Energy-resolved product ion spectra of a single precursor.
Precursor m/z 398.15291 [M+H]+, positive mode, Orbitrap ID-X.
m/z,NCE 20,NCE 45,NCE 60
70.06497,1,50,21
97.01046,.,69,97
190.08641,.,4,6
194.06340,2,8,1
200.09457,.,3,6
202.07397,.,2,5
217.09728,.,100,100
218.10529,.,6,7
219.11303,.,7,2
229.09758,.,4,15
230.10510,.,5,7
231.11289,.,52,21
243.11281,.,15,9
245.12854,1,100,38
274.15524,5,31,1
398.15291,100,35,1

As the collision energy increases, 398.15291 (C21H24N3O3S+) gives way to 217.09728 (C12H13N2O2+) as the dominant ion.
FRAGMENTS: 274.15524 C15H20N3O2+, 245.12854 C14H17N2O2+, 243.11281 C14H15N2O2+, 231.11289 C13H15N2O2+, 229.09758 C13H13N2O2+, 217.09728 C12H13N2O2+, 97.01046 C5H5S+, 70.06497 C4H8N+
FORMULA: C21H23N3O3S
SMILES: O(C)c1cc(-c2cc3n(n2)CCCN(C(=O)Cc2cccs2)C3)ccc1OC
